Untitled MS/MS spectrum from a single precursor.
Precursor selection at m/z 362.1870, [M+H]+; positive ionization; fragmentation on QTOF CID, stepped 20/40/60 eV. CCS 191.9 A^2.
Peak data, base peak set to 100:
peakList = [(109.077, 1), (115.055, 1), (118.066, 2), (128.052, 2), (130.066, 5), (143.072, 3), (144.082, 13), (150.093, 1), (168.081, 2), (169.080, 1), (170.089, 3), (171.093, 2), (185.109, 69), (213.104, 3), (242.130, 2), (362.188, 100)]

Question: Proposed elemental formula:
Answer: C22H23N3O2
Question: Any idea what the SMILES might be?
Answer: Cc1ccc2c(c1)OCCN2C(=O)Cc1c(C)nn(-c2ccccc2)c1C
